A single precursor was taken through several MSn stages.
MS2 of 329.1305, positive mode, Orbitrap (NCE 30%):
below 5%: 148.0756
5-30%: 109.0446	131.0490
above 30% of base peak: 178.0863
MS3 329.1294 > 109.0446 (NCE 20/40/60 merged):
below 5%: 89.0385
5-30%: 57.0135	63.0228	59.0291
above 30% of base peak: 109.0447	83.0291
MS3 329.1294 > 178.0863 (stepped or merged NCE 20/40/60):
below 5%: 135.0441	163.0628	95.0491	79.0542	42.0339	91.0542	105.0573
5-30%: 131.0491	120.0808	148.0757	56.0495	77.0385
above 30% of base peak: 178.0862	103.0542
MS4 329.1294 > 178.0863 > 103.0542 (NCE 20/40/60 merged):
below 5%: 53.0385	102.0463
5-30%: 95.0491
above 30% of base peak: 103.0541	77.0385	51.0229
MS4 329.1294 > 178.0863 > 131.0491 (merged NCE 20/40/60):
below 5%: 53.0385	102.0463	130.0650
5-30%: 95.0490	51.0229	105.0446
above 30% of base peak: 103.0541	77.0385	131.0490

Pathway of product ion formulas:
C18H18FN2O3+ -(C11H12N2O3)-> C7H6F+
C18H18FN2O3+ -(C8H6FNO)-> C10H12NO2+ -(C2H5NO2)-> C8H7+
C18H18FN2O3+ -(C8H6FNO)-> C10H12NO2+ -(CH5NO)-> C9H7O+
Question: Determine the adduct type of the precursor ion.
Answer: [M+H-H2O]+
Question: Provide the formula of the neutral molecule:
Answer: C18H19FN2O4
Question: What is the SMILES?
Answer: CC(O)(CNC(=O)NCc1ccc(F)cc1)c1ccc2c(c1)OCO2
